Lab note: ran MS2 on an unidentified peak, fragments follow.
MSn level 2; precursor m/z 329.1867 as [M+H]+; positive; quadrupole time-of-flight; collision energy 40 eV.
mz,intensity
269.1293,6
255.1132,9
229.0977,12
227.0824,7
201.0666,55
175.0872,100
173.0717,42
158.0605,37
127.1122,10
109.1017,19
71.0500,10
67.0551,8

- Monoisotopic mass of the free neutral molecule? 328.1787
- Which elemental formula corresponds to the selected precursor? C19H25N2O3+
- Which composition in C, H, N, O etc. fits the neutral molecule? C19H24N2O3
- What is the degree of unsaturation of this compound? 9
- Identify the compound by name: rac-(2R,3R)-N-[3-(5-methyl-1,3-oxazol-2-yl)phenyl]-2-(propan-2-yl)oxane-3-carboxamide
- Candidate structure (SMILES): Cc1cnc(-c2cccc(NC(=O)C3CCCOC3C(C)C)c2)o1
